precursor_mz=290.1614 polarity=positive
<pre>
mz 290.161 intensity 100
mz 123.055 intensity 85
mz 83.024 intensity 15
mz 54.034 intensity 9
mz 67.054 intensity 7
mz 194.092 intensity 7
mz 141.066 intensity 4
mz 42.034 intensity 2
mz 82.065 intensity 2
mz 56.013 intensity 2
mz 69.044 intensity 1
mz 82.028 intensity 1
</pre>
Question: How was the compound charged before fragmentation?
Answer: [M+H]+
Question: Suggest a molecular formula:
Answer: C14H19N5O2
Question: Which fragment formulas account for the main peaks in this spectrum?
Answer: 123.055 C6H7N2O+, 83.024 C3H3N2O+, 54.034 C3H4N+
Question: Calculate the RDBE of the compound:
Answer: 8
Question: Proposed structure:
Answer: Cc1cc(C(=O)N2CCC(c3nc(C)no3)CC2)n(C)n1
Question: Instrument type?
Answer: Orbitrap ID-X
Question: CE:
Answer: NCE 15/20/30/60 merged
